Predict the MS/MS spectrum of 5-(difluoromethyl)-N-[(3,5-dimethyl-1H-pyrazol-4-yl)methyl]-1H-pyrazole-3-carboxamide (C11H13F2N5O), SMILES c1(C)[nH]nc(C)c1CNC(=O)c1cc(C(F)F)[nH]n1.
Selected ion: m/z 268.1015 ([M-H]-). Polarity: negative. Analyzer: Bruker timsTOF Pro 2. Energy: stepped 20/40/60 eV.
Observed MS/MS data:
• 92.027(4)
• 97.021(14)
• 117.027(35)
• 140.026(66)
• 160.033(100)
• 169.029(4)
• 248.096(35)
• 268.102(98)
